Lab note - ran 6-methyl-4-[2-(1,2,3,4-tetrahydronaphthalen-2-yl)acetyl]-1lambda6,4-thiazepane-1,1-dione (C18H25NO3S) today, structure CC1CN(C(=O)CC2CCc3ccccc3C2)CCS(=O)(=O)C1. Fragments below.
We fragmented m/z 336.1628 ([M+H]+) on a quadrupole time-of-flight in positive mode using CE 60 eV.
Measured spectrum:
peaks = [
    (91.0546, 3),
    (127.0545, 13),
    (128.0625, 34),
    (129.0702, 100)
]
CCS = 176.2
